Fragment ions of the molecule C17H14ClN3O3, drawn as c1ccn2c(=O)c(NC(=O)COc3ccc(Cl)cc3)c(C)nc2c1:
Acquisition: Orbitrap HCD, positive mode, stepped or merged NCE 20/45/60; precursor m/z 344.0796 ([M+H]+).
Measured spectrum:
96.0440,9
119.0600,14
131.0600,13
146.0709,19
147.0787,10
174.0659,10
175.0738,10
188.0817,8
198.0659,8
199.0738,8
202.0609,14
344.0795,100
